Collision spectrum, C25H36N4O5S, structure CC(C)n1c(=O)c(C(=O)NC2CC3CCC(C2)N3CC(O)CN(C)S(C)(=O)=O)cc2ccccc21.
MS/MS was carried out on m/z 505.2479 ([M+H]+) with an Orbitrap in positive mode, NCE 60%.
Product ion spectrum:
275.1418 17%
232.0965 54%
214.0861 20%
190.0496 68%
174.0550 11%
172.0392 37%
171.0550 23%
124.1115 16%
122.0266 100%
93.0695 31%
91.0538 21%
44.0493 15%
